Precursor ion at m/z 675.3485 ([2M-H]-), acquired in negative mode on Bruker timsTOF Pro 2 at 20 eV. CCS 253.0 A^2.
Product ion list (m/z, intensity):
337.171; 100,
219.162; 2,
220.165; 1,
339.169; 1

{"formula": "C16H26N4O2S", "smiles": "C=CCCS(=O)(=O)N1CC(c2nc(C(C)C)n[nH]2)C(C2CC2)C1", "name": "5-[(3R,4R)-1-(but-3-ene-1-sulfonyl)-4-cyclopropylpyrrolidin-3-yl]-3-(propan-2-yl)-1H-1,2,4-triazole"}
